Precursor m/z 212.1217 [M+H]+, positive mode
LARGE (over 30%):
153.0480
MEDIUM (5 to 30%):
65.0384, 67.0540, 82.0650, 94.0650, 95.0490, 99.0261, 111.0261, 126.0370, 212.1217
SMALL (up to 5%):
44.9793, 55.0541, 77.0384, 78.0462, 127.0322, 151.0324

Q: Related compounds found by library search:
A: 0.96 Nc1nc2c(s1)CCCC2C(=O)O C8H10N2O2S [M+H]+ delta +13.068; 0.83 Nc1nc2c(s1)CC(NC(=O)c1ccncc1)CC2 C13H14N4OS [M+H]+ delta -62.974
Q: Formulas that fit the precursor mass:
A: C10H17N3S (+0.5 ppm), C9H19ClFNO (+2.4 ppm), C8H19FNO2P (+3.2 ppm), C7H18FN3OS (-4.9 ppm)
Q: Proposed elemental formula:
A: C10H17N3S
Q: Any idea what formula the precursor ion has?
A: C10H18N3S+
Q: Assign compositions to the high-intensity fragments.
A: 153.0480 C7H9N2S+; 126.0370 C6H8NS+; 82.0650 C5H8N+; 67.0540 C5H7+; 65.0384 C5H5+; 55.0541 C4H7+
Q: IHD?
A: 4
Q: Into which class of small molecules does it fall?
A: Organonitrogen compounds / Amines
Q: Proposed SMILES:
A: CCCNC1CCc2nc(N)sc2C1
Q: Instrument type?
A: Orbitrap ID-X, MSn scans merged into one pseudo-MS2
Q: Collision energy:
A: stepped or merged NCE 20/30/40/60
